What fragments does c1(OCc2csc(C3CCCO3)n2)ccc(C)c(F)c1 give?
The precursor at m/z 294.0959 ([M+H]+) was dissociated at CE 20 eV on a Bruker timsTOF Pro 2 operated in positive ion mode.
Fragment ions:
168.0485=100, 71.0492=15, 294.0962=11,
170.0442=5
